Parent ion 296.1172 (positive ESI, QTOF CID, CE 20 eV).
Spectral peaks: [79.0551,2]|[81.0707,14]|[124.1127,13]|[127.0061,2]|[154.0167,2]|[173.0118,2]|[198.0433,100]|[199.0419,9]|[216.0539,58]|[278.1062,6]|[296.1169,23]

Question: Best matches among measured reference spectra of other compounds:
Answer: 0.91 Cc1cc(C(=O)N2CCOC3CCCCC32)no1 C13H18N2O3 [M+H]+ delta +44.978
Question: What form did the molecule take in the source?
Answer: [M+H]+
Question: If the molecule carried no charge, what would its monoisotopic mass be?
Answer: 295.1088
Question: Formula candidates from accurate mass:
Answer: C12H23ClNO3P (-1.6 ppm), C7H17F4N5OS (+3.1 ppm), C14H18ClN3O2 (+4.0 ppm), C11H19ClF5N (-9.1 ppm); 30 CHNOPSFCl formulas within 10 ppm
Question: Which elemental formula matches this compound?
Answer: C14H18ClN3O2
Question: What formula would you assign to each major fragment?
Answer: 216.0539 C8H11ClN3O2+, 198.0433 C8H9ClN3O+, 81.0707 C6H9+
Question: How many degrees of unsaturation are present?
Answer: 7
Question: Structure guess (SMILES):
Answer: Cc1ncc(Cl)c(C(=O)N2CCOC3(CCCC3)C2)n1
